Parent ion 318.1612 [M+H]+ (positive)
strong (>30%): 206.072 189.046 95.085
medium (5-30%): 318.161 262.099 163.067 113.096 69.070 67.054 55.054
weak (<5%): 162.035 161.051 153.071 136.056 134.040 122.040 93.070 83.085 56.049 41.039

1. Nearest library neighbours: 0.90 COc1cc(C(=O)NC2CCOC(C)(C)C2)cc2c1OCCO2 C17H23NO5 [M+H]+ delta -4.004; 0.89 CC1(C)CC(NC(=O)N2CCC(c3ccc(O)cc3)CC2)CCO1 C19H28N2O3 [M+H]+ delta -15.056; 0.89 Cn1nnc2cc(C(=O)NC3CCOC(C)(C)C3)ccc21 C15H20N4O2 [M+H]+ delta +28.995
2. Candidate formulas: C17H20FN3O2 (-0.1 ppm), C10H20FN9S (-2.3 ppm), C20H19N3O (+3.5 ppm), C12H20F5N3O (+4.0 ppm), C10H17F2N9O (+4.8 ppm); 15 CHNOPSFCl formulas within 5 ppm
3. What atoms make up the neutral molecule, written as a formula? C17H20FN3O2
4. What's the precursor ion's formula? C17H21FN3O2+
5. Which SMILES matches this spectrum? C1C(NC(=O)c2cnn(-c3ccccc3F)c2)CCOC1(C)C
6. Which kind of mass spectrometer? Orbitrap ID-X
7. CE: merged NCE 15/20/30/60
